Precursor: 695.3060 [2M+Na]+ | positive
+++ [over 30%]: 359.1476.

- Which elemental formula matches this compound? C19H20N4O2
- Instrument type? Bruker timsTOF Pro 2
- Energy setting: stepped 20/40/60 eV
- CCS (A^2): 257.9
